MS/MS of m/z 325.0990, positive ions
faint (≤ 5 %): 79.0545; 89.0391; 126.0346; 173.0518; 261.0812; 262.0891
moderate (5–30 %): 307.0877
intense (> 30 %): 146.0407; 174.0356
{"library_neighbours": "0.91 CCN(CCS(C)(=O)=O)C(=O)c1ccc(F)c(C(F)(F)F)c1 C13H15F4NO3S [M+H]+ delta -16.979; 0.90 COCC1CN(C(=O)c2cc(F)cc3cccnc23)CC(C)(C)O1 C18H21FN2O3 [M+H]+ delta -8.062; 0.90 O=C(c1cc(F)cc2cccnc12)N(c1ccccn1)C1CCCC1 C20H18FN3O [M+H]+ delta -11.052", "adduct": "[M+H]+", "candidate_formulas": "C19H17O3P (+0.6 ppm), C18H13FN2O3 (+2.2 ppm), C12H15F3N2O5 (-4.9 ppm), C16H10F2N6 (-5.5 ppm), C21H12N2O2 (+5.7 ppm); 74 CHNOPSFCl formulas within 10 ppm", "formula": "C18H13FN2O3", "fragments": "307.0877 C18H12FN2O2+, 174.0356 C10H5FNO+, 146.0407 C9H5FN+", "rdbe": "13", "smiles": "O=C(O)Cc1cccc(NC(=O)c2cc(F)cc3cccnc23)c1", "instrument": "Bruker timsTOF Pro 2", "collision_energy": "40 eV", "ccs": "176.9"}
